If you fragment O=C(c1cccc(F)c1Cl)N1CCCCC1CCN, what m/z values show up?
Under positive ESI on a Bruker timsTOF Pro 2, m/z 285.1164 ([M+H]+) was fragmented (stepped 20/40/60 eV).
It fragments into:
108.9844 / 53, 112.1124 / 28, 128.9906 / 308, 156.9864 / 1000, 240.0591 / 73, 268.0905 / 476, 285.1170 / 215
Ion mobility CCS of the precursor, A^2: 164.1
